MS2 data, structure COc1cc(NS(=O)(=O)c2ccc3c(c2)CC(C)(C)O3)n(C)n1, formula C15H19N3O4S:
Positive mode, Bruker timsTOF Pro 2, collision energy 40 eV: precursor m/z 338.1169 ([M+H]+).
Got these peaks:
strong (>30%): 126.067 [C5H8N3O+] 147.081 [C10H11O+] 163.076
medium (5-30%): 91.055 [C7H7+] 99.056 [C4H7N2O+] 119.086 [C9H11+] 175.087 190.029 195.047 [C10H11O2S+] 211.043 [C10H11O3S+]
weak (<5%): 84.045 107.050 [C7H7O+] 117.070 [C9H9+] 121.065 132.057 338.118 [C15H20N3O4S+]
